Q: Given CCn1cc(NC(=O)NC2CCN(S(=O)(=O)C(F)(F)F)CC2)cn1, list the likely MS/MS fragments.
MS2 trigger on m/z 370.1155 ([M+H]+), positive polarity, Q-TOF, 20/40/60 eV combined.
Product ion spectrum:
mz,intensity,formula
138.0672,100,
370.1166,90,C12H19F3N5O3S+
110.0357,39,
216.0301,5,C6H9F3NO2S+
95.0610,3,
83.0732,3,C5H9N+
233.0573,3,C6H12F3N2O2S+
82.0402,3,C3H4N3+
112.0875,3,C5H10N3+
Collision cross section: 184.2
